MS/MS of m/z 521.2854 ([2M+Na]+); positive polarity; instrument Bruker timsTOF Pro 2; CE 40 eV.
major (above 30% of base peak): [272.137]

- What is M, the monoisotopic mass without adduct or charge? 249.1477
- Deduce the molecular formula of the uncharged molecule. C13H19N3O2
- What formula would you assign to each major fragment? 272.137 C13H19N3NaO2+
